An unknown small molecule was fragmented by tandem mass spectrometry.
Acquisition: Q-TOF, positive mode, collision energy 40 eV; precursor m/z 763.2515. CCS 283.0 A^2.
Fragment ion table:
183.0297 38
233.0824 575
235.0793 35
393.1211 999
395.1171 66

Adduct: [2M+Na]+
Neutral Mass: 370.1309
Precursor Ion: C36H38Cl2N12NaO2+
Formula: C18H19ClN6O
Rdbe: 12
Groups: aniline nitrogen, urea, benzene ring, pyridine, piperidine, aryl chloride
Smiles: O=C(Nc1nc2ccccn2n1)NC1CCCN(c2ccccc2Cl)C1
Name: 1-[1-(2-chlorophenyl)piperidin-3-yl]-3-{[1,2,4]triazolo[1,5-a]pyridin-2-yl}urea
